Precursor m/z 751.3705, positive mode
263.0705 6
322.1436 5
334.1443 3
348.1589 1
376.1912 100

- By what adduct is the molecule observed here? [2M+H]+
- Deduce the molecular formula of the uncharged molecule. C24H25NO3
- Fragment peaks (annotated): 376.1912 C24H26NO3+; 334.1443 C21H20NO3+; 322.1436 C20H20NO3+; 263.0705 C17H11O3+
- Output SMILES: Cc1c(-c2ccccc2)oc2c(C(=O)N(C(C)C)C3CCC3)cccc2c1=O
- Instrument: Bruker timsTOF Pro 2
- CE: 20/40/60 eV combined
- Collision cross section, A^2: 263.0
